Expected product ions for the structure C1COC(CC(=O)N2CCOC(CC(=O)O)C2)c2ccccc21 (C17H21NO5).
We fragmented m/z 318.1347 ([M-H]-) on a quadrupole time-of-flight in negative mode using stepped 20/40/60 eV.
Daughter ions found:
117.0706|15 C9H9-
143.0503|14 C10H7O-
144.0668|23 C6H10NO3-
161.0606|72 C10H9O2-
191.0710|13 C11H11O3-
244.1344|8 C15H18NO2-
288.1234|7 C16H18NO4-
318.1342|100 C17H20NO5-
CCS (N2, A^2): 183.4
